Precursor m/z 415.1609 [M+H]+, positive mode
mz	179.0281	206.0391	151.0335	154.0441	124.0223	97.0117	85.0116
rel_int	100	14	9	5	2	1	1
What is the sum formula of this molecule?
C21H23FN4O2S
Proposed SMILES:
CCc1csc(-n2cc(C(=O)N3CCC(O)(Cc4cccc(F)c4)CC3)cn2)n1
Instrument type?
Bruker timsTOF Pro 2
Energy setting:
60 eV
Collision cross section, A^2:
207.7
